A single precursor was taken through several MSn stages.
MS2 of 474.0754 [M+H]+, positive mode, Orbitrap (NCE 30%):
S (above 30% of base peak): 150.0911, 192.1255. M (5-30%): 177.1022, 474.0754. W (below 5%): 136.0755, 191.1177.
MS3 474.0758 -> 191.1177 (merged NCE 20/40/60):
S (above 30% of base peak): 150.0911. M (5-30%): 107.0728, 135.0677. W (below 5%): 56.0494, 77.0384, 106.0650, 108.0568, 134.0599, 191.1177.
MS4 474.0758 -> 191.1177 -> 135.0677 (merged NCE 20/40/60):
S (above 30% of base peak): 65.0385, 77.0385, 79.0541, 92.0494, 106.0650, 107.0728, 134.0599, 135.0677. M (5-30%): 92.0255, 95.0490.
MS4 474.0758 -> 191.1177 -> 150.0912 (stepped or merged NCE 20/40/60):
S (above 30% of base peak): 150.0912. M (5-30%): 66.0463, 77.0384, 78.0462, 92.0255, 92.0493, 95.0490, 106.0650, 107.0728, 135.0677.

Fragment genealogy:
C19H19F3N3O4S2+ -(C8H4F3NO3S2)-> C11H15N2O+ -(C3H6N)-> C8H9NO+
C19H19F3N3O4S2+ -(C8H4F3NO3S2)-> C11H15N2O+ -(C2H3N)-> C9H12NO+
FORMULA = C19H18F3N3O4S2
SMILES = COc1cccc(N2CCN(S(=O)(=O)c3cc(-c4cc(C(F)(F)F)on4)cs3)CC2)c1
NAME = 1-(3-METHOXYPHENYL)-4-({4-[5-(TRIFLUOROMETHYL)-1,2-OXAZOL-3-YL]THIOPHEN-2-YL}SULFONYL)PIPERAZINE
